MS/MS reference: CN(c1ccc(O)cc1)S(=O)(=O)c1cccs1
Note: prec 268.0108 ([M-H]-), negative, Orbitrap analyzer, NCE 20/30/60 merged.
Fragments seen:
#mass/charge  Relative intensity
56.9799  3
82.9954  100
105.9750  9
146.9572  91
185.9314  6
